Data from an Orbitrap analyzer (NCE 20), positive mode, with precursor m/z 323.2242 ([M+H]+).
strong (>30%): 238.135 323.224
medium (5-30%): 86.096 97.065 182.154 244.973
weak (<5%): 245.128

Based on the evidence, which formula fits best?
C17H27FN4O
Give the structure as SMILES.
Cc1nc(C)c(F)c(NCC2(N3CCCCC3)CCOCC2)n1
